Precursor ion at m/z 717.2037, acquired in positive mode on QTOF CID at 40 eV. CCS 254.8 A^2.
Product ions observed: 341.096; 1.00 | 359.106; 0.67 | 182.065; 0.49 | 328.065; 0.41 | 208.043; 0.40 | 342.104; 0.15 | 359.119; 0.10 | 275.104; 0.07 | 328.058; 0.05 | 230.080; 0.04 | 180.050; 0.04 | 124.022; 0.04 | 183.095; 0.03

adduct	[2M+H]+
neutral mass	358.0987
formula	C18H18N2O4S
groups	carboxylic acid; amide; lactam; benzene ring; thiophene
name	3-({[1-methyl-5-oxo-2-(thiophen-2-yl)pyrrolidin-3-yl]formamido}methyl)benzoic acid
smiles	c1(C2C(C(=O)NCc3cccc(C(=O)O)c3)CC(=O)N2C)cccs1
